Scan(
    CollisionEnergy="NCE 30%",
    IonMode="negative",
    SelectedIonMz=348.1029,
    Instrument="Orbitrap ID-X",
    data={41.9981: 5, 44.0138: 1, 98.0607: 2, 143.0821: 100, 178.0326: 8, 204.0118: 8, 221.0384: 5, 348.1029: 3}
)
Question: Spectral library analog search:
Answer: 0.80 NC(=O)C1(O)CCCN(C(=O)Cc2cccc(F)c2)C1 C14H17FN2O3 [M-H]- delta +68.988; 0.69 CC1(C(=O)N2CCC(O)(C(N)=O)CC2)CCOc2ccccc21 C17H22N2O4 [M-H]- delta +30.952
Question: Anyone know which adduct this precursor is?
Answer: [M-H]-
Question: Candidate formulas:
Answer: C24H15NO2 (-0.3 ppm), C16H19N3O4S (+1.6 ppm), C15H21ClFNO5 (+2.7 ppm), C14H21FNO6P (+3.2 ppm), C11H26Cl2N3O3P (+3.7 ppm); 44 CHNOPSFCl formulas within 5 ppm
Question: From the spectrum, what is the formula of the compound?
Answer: C16H19N3O4S
Question: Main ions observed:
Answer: 221.0384 C10H9N2O2S-, 204.0118 C10H6NO2S-, 178.0326 C9H8NOS-, 143.0821 C6H11N2O2-, 41.9981 CNO-
Question: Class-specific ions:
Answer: 41.9981 = cyanate
Question: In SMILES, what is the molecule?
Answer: OC1(C(N)=O)CCN(C(=O)Cc2nc(-c3cccs3)oc2C)CC1
